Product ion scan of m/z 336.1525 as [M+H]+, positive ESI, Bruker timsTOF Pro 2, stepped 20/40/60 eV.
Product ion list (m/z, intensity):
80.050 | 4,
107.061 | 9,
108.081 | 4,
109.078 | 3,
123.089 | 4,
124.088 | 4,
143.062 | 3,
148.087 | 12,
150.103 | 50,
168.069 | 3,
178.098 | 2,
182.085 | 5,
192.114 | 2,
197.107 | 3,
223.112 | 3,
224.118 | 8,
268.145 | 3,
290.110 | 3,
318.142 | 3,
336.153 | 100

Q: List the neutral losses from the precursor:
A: H2O (water) to 318.142
Q: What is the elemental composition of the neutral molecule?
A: C17H19F2N3O2
Q: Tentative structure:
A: c1(C2CN(c3ncc(C)c(C)n3)CCO2)cccc(OC(F)F)c1
